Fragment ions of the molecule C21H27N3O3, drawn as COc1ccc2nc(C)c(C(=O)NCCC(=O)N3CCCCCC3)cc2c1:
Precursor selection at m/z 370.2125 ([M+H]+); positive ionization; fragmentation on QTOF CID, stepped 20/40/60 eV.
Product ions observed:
m/z,rel. int.,label
115.055,0.035,
116.051,0.103,
129.058,0.032,C9H7N+
132.045,0.027,
145.066,0.038,
154.123,0.070,C9H16NO+
157.053,0.059,C10H7NO+
172.077,0.721,C11H10NO+
200.072,0.801,C12H10NO2+
229.098,0.097,C13H13N2O2+
271.109,0.104,C15H15N2O3+
370.213,1.000,C21H28N3O3+
CCS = 197.4
